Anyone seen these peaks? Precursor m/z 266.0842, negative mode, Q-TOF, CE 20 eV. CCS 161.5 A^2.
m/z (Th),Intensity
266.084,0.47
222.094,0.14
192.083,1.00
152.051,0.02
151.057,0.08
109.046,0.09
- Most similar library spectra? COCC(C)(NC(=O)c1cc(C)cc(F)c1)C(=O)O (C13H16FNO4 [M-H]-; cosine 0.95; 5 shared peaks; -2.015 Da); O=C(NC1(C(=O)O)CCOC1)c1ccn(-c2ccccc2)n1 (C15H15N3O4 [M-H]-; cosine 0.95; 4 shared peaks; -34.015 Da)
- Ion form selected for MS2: [M-H]-
- Empirical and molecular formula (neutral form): C13H14FNO4
- Unsaturation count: 7
- Suggested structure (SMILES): Cc1c(F)cccc1C(=O)NC1(C(=O)O)CCOC1
- What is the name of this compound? 3-(3-fluoro-2-methylbenzamido)oxolane-3-carboxylic acid
